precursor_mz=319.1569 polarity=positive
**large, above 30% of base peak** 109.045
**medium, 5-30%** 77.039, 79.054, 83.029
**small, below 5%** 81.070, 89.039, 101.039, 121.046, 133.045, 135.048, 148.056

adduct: [M+H]+
candidate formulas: C16H19FN4O2 (+1.3 ppm), C11H19F5N4O (+5.4 ppm), C16H28ClO2P (-6.0 ppm), C12H25ClF2N2O3 (-8.0 ppm); 38 CHNOPSFCl formulas within 10 ppm
formula: C16H19FN4O2
fragments: 109.045 C7H6F+; 81.070 C6H9+; 79.054 C6H7+; 77.039 C6H5+
rdbe: 9
smiles: O=C(NC1(CCO)CCC1)c1cn(Cc2cccc(F)c2)nn1
name: 1-[(3-fluorophenyl)methyl]-N-[1-(2-hydroxyethyl)cyclobutyl]-1H-1,2,3-triazole-4-carboxamide
instrument: Bruker timsTOF Pro 2
collision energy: 60 eV
ccs: 179.6
